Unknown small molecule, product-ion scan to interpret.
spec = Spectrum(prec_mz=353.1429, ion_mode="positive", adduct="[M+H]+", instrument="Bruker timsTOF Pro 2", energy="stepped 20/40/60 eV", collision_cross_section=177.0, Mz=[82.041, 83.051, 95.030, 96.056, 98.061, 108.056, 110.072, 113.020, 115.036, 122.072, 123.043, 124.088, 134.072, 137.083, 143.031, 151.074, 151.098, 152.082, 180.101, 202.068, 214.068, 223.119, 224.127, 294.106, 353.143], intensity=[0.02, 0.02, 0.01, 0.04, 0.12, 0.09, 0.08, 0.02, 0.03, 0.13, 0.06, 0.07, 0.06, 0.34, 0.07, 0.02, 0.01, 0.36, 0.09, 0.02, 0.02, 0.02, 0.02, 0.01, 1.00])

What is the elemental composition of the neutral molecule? C16H18F2N4O3
Groups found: amide, benzene ring, aryl fluoride
What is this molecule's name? 2-(2,4-difluorophenoxy)-N-methyl-N-{[(2S,3S)-3-(1H-1,2,4-triazol-5-yl)oxolan-2-yl]methyl}acetamide
Identify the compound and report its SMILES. CN(CC1OCCC1c1ncn[nH]1)C(=O)COc1ccc(F)cc1F
